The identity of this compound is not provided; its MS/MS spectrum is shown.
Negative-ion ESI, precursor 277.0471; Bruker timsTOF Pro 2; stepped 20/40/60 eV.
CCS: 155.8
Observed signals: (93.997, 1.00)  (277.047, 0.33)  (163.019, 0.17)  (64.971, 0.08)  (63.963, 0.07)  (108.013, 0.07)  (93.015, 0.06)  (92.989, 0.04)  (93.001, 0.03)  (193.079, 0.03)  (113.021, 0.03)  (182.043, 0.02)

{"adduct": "[M-H]-", "neutral_mass": "278.0537", "precursor_ion": "C10H11F2N2O3S-", "fragments": "163.019 C4H7N2O3S-; 108.013 C2H6NO2S-; 93.997 CH4NO2S-; 64.971 HO2S-; 63.963 O2S-", "formula": "C10H12F2N2O3S", "rdbe": "5", "groups": "amide; sulfonamide; benzene ring; aryl fluoride", "smiles": "CNS(=O)(=O)CCNC(=O)c1ccc(F)cc1F"}
